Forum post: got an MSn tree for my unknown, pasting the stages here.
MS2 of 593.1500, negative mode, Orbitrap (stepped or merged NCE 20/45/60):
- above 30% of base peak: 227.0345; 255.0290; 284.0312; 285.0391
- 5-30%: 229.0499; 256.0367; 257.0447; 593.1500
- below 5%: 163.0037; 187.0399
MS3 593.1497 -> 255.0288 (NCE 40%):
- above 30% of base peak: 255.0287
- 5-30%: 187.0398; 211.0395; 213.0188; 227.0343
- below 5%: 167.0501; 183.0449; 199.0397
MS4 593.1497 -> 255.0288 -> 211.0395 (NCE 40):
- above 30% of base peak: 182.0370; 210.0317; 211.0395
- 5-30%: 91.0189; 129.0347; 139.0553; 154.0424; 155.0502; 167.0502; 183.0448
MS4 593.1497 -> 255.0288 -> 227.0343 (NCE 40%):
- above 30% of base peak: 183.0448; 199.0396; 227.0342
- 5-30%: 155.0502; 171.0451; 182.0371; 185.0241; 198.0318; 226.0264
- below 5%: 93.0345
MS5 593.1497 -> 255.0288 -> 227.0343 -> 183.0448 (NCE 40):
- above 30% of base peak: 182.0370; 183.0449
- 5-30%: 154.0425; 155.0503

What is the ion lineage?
C27H29O15- -(C13H22O10)-> C14H7O5- -(CO2)-> C13H7O3-
C27H29O15- -(C13H22O10)-> C14H7O5- -(CO)-> C13H7O4- -(CO2)-> C12H7O2-
Ionized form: [M-H]-
Suggest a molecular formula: C27H30O15
Based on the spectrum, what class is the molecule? Flavonoids / Flavonoid glycosides
Give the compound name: 3''-O-L-Rhamnopyranosylastragalin
What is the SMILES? CC1OC(OC2C(O)C(CO)OC(Oc3c(-c4ccc(O)cc4)oc4cc(O)cc(O)c4c3=O)C2O)C(O)C(O)C1O
Source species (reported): Peltophorum pterocarpum, Justicia laevilinguis and 2 more
